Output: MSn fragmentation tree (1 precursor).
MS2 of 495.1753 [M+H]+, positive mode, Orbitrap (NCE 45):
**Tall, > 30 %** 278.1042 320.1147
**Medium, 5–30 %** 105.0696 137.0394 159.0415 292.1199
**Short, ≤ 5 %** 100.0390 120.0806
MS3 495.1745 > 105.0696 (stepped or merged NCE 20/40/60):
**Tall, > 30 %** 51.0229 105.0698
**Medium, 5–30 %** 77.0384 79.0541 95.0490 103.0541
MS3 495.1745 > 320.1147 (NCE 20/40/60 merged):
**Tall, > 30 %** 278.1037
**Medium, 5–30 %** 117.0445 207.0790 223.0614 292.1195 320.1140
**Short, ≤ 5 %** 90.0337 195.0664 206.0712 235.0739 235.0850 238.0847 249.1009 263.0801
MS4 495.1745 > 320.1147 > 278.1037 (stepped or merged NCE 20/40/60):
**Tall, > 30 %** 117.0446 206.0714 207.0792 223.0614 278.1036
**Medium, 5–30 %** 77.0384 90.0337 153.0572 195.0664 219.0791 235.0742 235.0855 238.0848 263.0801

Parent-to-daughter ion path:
C25H22F3N6O2+ -(C8H8F3N)-> C17H14N5O2+ -(C2H2O)-> C15H12N5O+
1. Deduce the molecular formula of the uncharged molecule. C25H21F3N6O2
2. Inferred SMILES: COc1ccc(-c2cc3c4nnc(CCC(=O)NCc5ccccc5C(F)(F)F)n4ccn3n2)cc1
